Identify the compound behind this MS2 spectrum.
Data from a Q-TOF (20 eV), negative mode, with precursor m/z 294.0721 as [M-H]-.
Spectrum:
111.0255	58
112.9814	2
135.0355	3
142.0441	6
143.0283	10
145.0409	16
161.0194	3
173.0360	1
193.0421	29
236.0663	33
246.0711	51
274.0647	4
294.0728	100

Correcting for [M-H]-, the parent compound comes out at 294.0721 + 1.0073 = 295.0794 Da.
Only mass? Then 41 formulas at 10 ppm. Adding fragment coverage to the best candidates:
C13H14FN3O2S +1.0 ppm, 100%
C11H16F2NO4P +3.0 ppm, 100%
C11H19FNO3PS -4.6 ppm, 100%
While C13H14FN3O2S and C11H16F2NO4P explain an equal share of the peaks, the assignment goes to C13H14FN3O2S (+1.0 ppm, RDBE 8).
Product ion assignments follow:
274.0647 C13H12N3O2S-, loss of hydrogen fluoride (FH)
246.0711 C12H12N3OS-, loss of CHFO
236.0663 C11H11FN3S-, loss of C2H2O2
142.0441 C5H8N3S-, loss of C8H5FO2
111.0255 C6H4FO-, loss of C7H9N3OS
Taken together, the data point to CC(C)c1nnc(NC(=O)COc2ccccc2F)s1 (C13H14FN3O2S).
